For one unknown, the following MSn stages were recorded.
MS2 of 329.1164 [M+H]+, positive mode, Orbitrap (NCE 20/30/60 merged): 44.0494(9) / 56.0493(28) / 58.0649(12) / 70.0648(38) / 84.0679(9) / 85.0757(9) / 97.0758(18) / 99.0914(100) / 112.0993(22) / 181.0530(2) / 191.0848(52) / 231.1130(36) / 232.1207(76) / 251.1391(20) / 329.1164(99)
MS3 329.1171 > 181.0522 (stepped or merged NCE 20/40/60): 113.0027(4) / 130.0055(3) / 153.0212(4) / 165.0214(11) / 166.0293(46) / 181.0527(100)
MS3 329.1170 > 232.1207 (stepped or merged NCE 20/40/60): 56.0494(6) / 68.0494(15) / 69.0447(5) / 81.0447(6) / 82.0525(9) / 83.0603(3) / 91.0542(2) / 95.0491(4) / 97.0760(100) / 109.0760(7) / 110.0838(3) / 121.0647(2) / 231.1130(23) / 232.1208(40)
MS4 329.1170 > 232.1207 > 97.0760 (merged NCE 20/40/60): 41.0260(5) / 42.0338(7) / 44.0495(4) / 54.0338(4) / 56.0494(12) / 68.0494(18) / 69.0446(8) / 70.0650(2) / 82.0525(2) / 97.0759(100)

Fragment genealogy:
C14H21N2O5S+ -(CH5O3S)-> C13H16N2O2+ -(C8H7O2)-> C5H9N2+
Formula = C14H20N2O5S
Smiles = CS(=O)(=O)N1CCN(CCOc2cccc(C(=O)O)c2)CC1
